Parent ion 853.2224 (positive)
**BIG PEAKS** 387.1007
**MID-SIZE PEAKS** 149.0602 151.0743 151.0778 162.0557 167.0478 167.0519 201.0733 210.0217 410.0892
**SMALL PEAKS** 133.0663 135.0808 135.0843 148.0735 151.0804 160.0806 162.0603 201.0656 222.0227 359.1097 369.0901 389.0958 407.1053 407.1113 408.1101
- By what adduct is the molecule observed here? [2M+H]+
- Anyone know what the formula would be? C19H20F2N2O5S
- Assign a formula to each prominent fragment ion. 151.0743 C9H11O2+; 149.0602 C9H9O2+; 135.0808 C9H11O+
- Compute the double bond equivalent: 10
- Which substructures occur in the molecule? lactam, methoxy, sulfonamide, benzene ring
- Structure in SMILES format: COc1cc(CCNS(=O)(=O)c2ccc3c(c2)CCC(=O)N3)ccc1OC(F)F
- Instrument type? Bruker timsTOF Pro 2
- Which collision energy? 60 eV
- CCS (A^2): 278.2
